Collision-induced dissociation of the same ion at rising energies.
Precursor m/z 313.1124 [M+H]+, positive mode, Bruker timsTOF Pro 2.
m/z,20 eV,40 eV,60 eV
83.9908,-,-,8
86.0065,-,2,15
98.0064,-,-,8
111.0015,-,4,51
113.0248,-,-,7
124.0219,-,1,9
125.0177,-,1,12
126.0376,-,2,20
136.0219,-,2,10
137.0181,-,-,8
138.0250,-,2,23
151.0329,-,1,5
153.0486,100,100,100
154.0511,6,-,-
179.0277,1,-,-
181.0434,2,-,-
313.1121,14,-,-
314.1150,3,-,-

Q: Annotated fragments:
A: 153.0486 C7H9N2S+, 138.0250 C6H6N2S+, 136.0219 C7H6NS+, 126.0376 C6H8NS+, 125.0177 C5H5N2S+, 111.0015 C4H3N2S+, 86.0065 C3H4NS+
Q: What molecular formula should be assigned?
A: C16H16N4OS
Q: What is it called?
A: 3-(3-methylphenyl)-5-[1-(1,3-thiazol-2-yl)pyrrolidin-2-yl]-1,2,4-oxadiazole
Q: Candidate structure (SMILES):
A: Cc1cccc(-c2noc(C3CCCN3c3nccs3)n2)c1
